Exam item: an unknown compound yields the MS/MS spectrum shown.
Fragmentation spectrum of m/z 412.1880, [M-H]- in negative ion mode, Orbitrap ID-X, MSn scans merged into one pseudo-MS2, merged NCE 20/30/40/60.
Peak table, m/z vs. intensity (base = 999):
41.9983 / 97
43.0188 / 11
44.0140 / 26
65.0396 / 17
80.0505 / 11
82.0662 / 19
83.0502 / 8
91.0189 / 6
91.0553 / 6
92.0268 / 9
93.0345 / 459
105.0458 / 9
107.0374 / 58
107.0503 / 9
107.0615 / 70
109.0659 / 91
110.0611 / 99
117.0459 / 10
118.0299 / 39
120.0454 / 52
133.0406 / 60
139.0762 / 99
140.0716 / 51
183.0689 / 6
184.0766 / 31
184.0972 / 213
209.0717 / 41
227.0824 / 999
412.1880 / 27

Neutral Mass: 413.1951
Precursor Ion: C22H26N3O5-
Fragments: 227.0824 C13H11N2O2-; 184.0972 C9H14NO3-; 139.0762 C8H11O2-; 110.0611 C6H8NO-; 109.0659 C7H9O-; 107.0615 C6H7N2-; 93.0345 C6H5O-; 41.9983 CNO-
Formula: C22H27N3O5
Smiles: NC(=O)c1ccccc1Oc1ccc(NC(=O)NC(CCO)C2CCOCC2)cc1
